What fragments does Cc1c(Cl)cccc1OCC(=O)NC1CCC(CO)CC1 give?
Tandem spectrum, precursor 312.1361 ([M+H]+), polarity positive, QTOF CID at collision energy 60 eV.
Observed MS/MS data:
(67.054,0.17) (77.039,0.10) (79.054,0.09) (89.039,0.30) (91.054,0.20) (93.070,0.08) (95.086,0.16) (99.000,0.10) (108.057,0.07) (125.016,1.00) (155.025,0.09)
CCS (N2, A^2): 182.4
